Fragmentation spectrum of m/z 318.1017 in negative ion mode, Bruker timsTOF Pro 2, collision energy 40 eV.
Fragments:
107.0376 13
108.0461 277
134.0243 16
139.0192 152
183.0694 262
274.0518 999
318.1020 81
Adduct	[M-H]-
Formula	C16H18ClN3O2
Smiles	Cc1ccc(C(=O)Nc2ccc(Cl)c(CN(C)C)c2)c(=O)[nH]1
